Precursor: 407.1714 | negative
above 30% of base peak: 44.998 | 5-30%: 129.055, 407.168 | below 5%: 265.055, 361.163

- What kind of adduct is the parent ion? [M+HCOO]-
- Neutral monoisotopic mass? 362.1729
- What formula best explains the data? C20H26O6
- The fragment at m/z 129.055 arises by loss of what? C15H18O5
- Report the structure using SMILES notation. CC1CC(O)C2(CO)C(CO)=CCCC2C12CC(c1ccoc1)OC2=O
- Most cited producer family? Lamiaceae
- Which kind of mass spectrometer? Orbitrap ID-X
- CE: NCE 15/20/60 merged
